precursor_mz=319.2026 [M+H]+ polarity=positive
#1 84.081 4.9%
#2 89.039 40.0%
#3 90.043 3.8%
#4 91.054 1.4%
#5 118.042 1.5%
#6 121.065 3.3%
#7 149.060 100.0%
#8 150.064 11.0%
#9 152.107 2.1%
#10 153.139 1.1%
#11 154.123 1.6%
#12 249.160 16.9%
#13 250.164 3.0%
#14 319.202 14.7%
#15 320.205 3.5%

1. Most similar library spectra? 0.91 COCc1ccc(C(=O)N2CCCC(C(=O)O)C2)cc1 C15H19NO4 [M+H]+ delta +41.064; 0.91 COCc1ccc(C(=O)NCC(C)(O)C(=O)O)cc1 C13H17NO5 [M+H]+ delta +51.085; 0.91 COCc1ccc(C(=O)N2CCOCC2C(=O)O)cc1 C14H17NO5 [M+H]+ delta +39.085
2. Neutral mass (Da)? 318.1943
3. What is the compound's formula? C18H26N2O3
4. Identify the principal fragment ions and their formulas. 249.160 C14H21N2O2+, 149.060 C9H9O2+, 121.065 C8H9O+, 89.039 C7H5+, 84.081 C5H10N+
5. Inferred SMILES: COCc1ccc(C(=O)NC2CCN(C(=O)C(C)C)CC2)cc1
6. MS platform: Bruker timsTOF Pro 2
7. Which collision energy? 20/40/60 eV combined
8. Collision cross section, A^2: 183.7
